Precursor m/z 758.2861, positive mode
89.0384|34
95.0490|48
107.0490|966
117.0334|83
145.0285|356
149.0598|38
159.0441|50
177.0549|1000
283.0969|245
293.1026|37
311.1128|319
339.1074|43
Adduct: [M+NH4]+
Formula: C34H44O18
Fragments: 339.1074 C16H19O8+; 311.1128 C15H19O7+; 177.0549 C10H9O3+; 159.0441 C10H7O2+; 145.0285 C9H5O2+; 117.0334 C8H5O+; 107.0490 C7H7O+; 95.0490 C6H7O+
Diagnostic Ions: 177.0549 = feruloyl acylium, 107.0490 = hydroxybenzyl
Class: Organic oxygen compounds > Organooxygen compounds > Carbohydrates and carbohydrate conjugates
Smiles: O(Cc1ccc(OC2OC(CO)C(O)C(O)C2O)cc1)C(=O)C(OC1OC(CO)C(O)C(O)C1O)C(C)(C)OC(=O)C=Cc1ccc(O)c(OC)c1
Instrument: Orbitrap ID-X
Collision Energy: stepped or merged NCE 15/20/60
